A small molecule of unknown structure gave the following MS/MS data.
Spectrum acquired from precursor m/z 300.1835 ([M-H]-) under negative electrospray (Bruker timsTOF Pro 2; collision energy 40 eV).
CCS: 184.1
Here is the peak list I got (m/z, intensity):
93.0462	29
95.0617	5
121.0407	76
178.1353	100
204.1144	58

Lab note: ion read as [M-H]-, so M = 300.1835 + 1.0073 = 301.1908 Da.
10 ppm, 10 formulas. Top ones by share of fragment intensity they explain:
C8H25ClFN9 +0.8 ppm, 88%
C16H23N5O +1.7 ppm, 100%
C13H24FN5O2 -2.1 ppm, 78%
Formula C16H23N5O matches the most product ion signal (+1.7 ppm, 8 rings plus double bonds).
Identify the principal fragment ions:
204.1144 C11H14N3O-, loss of C5H8N2
178.1353 C10H16N3-, loss of C6H6N2O
121.0407 C6H5N2O-, loss of C10H17N3
95.0617 C5H7N2-, loss of C11H15N3O
93.0462 C5H5N2-, loss of C11H17N3O
The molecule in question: N-(5-cycloheptyl-1H-pyrazol-3-yl)-2-(5-methyl-1H-pyrazol-3-yl)acetamide (C16H23N5O), SMILES Cc1cc(CC(=O)Nc2cc(C3CCCCCC3)[nH]n2)n[nH]1.
